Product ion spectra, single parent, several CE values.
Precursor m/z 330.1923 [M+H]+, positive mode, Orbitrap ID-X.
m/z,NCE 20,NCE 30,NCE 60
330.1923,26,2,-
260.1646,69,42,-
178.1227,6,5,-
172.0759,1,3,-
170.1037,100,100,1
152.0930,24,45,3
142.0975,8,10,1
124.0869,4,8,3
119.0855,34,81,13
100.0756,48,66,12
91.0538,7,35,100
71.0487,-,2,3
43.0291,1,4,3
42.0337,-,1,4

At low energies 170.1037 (C6H12N5O+) dominates the spectrum; 91.0538 (C7H7+) does so at high energies.
1. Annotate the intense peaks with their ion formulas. 260.1646 C16H22NO2+, 170.1037 C6H12N5O+, 152.0930 C6H10N5+, 119.0855 C9H11+, 100.0756 C5H10NO+, 91.0538 C7H7+
2. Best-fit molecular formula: C17H23N5O2
3. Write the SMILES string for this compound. C(CC)(CC(=O)N1CCC(O)(c2nn[nH]n2)CC1)c1ccccc1
